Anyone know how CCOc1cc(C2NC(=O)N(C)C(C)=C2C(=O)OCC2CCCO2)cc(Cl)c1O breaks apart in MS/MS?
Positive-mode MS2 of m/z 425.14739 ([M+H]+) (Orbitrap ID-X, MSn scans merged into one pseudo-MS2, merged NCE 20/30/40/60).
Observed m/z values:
51.02287 14
56.04942 96
79.01771 25
85.06462 7
98.05993 45
107.01264 16
114.99440 11
151.05019 9
169.06083 8
170.00030 11
170.98431 32
170.99553 11
197.99514 73
200.12796 12
226.02645 72
249.03110 8
280.07353 28
298.08407 6
323.07912 100
382.14127 12
